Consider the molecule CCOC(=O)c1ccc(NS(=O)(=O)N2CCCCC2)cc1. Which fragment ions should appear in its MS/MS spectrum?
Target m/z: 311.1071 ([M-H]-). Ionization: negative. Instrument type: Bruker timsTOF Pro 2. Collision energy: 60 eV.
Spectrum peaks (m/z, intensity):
89.027;9 C6H3N-
90.035;100 C6H4N-
91.042;27 C6H5N-
119.039;4 C7H5NO-
134.024;51 C7H4NO2-
135.032;19 C7H5NO2-
162.056;68 C9H8NO2-
163.064;46 C9H9NO2-
Ion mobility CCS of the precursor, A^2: 176.9
